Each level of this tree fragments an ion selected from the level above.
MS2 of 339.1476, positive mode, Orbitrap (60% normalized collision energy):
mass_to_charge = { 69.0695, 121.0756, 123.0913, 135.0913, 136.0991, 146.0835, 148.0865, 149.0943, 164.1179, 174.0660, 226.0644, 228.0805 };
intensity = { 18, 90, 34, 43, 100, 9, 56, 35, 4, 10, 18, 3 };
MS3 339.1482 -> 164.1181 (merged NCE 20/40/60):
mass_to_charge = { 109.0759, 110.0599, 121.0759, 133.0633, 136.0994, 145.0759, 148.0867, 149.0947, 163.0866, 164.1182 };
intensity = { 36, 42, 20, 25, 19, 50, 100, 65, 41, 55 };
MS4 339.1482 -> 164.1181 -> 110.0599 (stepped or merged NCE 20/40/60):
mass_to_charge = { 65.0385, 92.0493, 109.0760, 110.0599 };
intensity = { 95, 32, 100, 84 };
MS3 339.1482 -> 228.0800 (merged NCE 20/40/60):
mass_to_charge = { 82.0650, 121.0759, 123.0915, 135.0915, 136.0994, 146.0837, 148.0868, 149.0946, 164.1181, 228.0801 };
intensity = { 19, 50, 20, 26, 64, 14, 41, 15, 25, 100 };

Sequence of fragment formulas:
C15H23N4O3S+ -(C6H9NO3S)-> C9H14N3+
C15H23N4O3S+ -(C6H9NO)-> C9H14N3O2S+
- Give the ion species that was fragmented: [M+H]+
- Provide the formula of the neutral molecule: C15H22N4O3S
- Structural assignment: Cc1cc2c(cc1NC(=O)NC1CCCC1)N(C)S(=O)(=O)N2C
